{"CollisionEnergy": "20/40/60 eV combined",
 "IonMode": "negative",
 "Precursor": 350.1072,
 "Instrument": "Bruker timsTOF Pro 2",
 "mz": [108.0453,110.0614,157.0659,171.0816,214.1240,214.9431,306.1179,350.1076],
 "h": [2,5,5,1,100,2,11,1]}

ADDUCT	[M-H]-
FORMULA	C17H21NO5S
SMILES	O=C(O)C1CS(=O)(=O)CCN1C(=O)CC1CC(c2ccccc2)C1
